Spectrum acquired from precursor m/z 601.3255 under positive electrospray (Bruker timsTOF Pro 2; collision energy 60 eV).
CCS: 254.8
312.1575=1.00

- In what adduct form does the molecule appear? [2M+Na]+
- Top-ranked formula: C17H23NO3
- Product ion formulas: 312.1575 C17H23NNaO3+
